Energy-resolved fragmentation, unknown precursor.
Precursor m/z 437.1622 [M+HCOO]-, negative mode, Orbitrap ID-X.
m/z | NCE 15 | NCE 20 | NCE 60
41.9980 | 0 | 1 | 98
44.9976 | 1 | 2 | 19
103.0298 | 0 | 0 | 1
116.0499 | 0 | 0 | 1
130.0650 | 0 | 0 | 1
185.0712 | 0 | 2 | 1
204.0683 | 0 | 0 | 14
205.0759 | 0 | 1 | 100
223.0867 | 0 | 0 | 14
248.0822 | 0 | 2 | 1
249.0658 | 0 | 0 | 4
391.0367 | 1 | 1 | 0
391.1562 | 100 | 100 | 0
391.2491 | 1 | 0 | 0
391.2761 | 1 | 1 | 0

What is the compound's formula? C25H20N4O. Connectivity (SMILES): c1ccc2c(C(=O)NCCc3c[nH]c4ccccc34)cc(-c3cccnc3)nc2c1.
